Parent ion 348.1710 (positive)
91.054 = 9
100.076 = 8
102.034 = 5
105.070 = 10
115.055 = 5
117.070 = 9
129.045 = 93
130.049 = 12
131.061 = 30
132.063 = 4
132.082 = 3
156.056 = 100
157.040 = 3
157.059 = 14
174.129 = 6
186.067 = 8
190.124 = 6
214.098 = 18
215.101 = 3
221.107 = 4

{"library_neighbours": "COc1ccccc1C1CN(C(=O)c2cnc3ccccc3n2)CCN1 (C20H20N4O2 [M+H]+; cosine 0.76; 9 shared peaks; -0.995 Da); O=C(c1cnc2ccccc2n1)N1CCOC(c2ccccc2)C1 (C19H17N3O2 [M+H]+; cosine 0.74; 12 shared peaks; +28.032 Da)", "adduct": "[M+H]+", "formula": "C21H21N3O2", "diagnostic_ions": "100.076 = methylene-morpholinium; 91.054 = benzyl/tropylium", "smiles": "CC1COC(c2ccccc2)C(C)N1C(=O)c1cnc2ccccc2n1", "name": "2-(3,5-dimethyl-2-phenylmorpholine-4-carbonyl)quinoxaline", "instrument": "Bruker timsTOF Pro 2", "collision_energy": "40 eV", "ccs": "181.2"}
